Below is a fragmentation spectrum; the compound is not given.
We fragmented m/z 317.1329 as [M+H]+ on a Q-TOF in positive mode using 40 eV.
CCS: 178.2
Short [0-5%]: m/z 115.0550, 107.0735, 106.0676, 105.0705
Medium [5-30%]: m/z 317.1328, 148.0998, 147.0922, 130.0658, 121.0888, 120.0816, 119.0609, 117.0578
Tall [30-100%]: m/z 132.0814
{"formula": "C17H20N2O2S", "smiles": "CCc1cccc(S(=O)(=O)NC2CCc3ncccc3C2)c1"}
